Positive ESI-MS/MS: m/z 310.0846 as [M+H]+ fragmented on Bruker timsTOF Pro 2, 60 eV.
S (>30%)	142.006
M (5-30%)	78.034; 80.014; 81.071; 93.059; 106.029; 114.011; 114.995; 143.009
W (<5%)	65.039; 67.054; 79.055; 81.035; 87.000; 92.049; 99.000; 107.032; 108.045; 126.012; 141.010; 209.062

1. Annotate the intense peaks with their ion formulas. 142.006 C6H5ClNO+, 106.029 C6H4NO+, 93.059 C6H7N+, 81.071 C6H9+, 78.034 C5H4N+
2. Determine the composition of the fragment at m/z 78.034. C5H4N+
3. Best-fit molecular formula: C15H16ClNO4
4. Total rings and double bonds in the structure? 8
5. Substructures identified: carboxylic acid; amide; benzene ring; aryl chloride
6. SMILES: O=C(O)COc1ccc(NC(=O)CC2C=CCC2)cc1Cl
